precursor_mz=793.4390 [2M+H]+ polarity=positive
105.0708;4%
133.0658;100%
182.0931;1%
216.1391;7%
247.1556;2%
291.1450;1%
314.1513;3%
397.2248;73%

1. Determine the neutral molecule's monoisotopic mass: 396.2161
2. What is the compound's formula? C22H28N4O3
3. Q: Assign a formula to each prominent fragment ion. 397.2248 C22H29N4O3+; 216.1391 C14H18NO+; 133.0658 C9H9O+; 105.0708 C8H9+
4. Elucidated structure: Cc1ccc(C(=O)N2CCCC(n3ncc(N4CCOCC4)cc3=O)C2)c(C)c1
5. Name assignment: 2-[1-(2,4-dimethylbenzoyl)piperidin-3-yl]-5-(morpholin-4-yl)-2,3-dihydropyridazin-3-one
6. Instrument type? Bruker timsTOF Pro 2
7. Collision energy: 60 eV
8. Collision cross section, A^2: 287.1
